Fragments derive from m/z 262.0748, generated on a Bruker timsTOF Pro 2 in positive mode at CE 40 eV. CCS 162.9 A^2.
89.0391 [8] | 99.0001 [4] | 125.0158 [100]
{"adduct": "[M+H]+", "formula": "C13H12ClN3O", "fragments": "125.0158 C7H6Cl+, 89.0391 C7H5+", "groups": "nitrile, benzene ring, aryl chloride", "smiles": "c1cccc(Cl)c1CNc1oc(CC)nc1C#N"}
